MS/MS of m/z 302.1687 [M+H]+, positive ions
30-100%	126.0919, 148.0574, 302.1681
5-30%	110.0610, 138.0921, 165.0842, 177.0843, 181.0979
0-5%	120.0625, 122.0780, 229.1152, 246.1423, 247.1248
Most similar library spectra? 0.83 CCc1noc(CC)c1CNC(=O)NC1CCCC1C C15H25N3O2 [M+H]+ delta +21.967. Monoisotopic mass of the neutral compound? 301.1602. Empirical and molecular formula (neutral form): C14H21F2N3O2. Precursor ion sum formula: C14H22F2N3O2+. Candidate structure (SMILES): CCc1noc(CC)c1CNC(=O)N1CCCC1C(F)F. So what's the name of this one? (2S)-N-[(3,5-diethyl-1,2-oxazol-4-yl)methyl]-2-(difluoromethyl)pyrrolidine-1-carboxamide. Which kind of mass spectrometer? Bruker timsTOF Pro 2. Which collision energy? 20 eV.
